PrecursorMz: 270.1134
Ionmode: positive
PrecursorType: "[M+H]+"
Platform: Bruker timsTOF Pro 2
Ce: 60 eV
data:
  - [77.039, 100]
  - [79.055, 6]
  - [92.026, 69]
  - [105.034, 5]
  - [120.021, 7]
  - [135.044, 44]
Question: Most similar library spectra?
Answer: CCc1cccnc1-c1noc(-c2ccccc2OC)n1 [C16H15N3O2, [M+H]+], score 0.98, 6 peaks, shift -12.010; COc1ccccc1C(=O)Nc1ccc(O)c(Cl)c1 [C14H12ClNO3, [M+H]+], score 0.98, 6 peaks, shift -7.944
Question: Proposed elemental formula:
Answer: C16H15NO3
Question: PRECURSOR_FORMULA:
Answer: C16H16NO3+
Question: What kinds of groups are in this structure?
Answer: amide; methoxy; benzene ring
Question: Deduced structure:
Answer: COc1ccccc1C(=O)N1CCOc2ccccc21
